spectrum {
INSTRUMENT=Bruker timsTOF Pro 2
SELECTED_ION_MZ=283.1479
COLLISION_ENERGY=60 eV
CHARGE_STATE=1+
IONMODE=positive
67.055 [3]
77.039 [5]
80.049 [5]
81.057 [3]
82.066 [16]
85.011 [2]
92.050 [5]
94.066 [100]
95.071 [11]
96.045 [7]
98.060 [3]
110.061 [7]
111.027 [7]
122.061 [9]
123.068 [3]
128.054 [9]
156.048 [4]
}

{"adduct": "[M+H]+", "neutral_mass": "282.1402", "precursor_ion": "C14H23N2O2S+", "fragments": "128.054 C6H10NS+; 122.061 C7H8NO+; 110.061 C6H8NO+; 94.066 C6H8N+; 82.066 C5H8N+", "formula": "C14H22N2O2S", "rdbe": "5", "groups": "amide; lactam; thioether", "smiles": "CC(C)N(C(=O)C1CSC2(C)CCC(=O)N12)C1CC1"}
